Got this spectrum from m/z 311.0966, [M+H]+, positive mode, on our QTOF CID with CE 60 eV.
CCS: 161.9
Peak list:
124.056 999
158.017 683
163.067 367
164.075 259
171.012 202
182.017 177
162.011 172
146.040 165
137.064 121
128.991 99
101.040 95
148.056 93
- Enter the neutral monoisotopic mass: 310.0884
- Deduce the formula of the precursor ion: C15H17ClFN2O2+
- Give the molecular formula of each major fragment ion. 164.075 C9H9FN2+, 163.067 C9H8FN2+, 128.991 C6H3ClF+
- Looking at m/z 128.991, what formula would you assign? C6H3ClF+
- If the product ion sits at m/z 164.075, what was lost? C6H8ClO2
- So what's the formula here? C15H16ClFN2O2
- Unsaturation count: 8
- Which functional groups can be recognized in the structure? benzene ring, aryl fluoride, aryl chloride
- Assigned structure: Fc1cccc(Cl)c1CCc1noc(C2CCCOC2)n1
